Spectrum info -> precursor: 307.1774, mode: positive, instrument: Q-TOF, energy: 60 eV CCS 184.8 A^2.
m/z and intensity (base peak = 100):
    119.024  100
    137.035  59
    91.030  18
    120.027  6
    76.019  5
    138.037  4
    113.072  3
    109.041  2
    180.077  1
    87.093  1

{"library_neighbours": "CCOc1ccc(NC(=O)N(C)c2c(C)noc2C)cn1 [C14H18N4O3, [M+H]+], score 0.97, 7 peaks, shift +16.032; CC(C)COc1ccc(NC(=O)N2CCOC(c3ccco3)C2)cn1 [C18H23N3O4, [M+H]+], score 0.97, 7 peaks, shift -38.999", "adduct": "[M+H]+", "formula": "C15H22N4O3", "fragments": "137.035 C6H5N2O2+, 119.024 C6H3N2O+, 91.030 C5H3N2+, 76.019 C5H2N+", "smiles": "CC(C)COc1ccc(NC(=O)N2CCNC(=O)C2C)cn1"}
